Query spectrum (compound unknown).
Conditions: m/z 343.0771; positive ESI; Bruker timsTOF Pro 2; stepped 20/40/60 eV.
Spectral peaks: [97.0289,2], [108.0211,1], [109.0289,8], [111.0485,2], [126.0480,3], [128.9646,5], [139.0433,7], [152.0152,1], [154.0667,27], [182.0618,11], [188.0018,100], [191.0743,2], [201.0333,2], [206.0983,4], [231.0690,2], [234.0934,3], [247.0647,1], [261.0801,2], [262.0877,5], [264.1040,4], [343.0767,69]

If [M+H]+ is correct, the neutral compound is 343.0771 - 1.0073 = 342.0698 Da.
10 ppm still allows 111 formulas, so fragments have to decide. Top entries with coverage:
C11H16F2N2O6S +0.3 ppm, 100%
C14H13ClF2N4O2 +0.9 ppm, 100%
C14H18N2O4S2 -2.9 ppm, 100%
C14H15FN2O5S +3.7 ppm, 100%
No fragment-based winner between C14H15FN2O5S and C14H18N2O4S2; C14H15FN2O5S is assigned (+3.7 ppm, RDBE 8).
Diagnostic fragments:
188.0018 C6H6NO4S+, loss of C8H10FNO
182.0618 C9H9FNO2+, loss of C5H7NO3S
154.0667 C8H9FNO+, loss of C6H7NO4S
128.9646 C4HO3S+, loss of C10H15FN2O2
109.0289 C6H5O2+, loss of C8H11FN2O3S
Here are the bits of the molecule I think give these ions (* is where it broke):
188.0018 *C(=O)c1cc(S(N)(=O)=O)oc1C
182.0618 *C(=O)N(C)c1ccc(OC)c(F)c1
154.0667 *N(C)c1ccc(OC)c(F)c1
109.0289 *C(=O)c1cc(*)oc1C
Note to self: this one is COc1ccc(N(C)C(=O)c2cc(S(N)(=O)=O)oc2C)cc1F, C14H15FN2O5S.
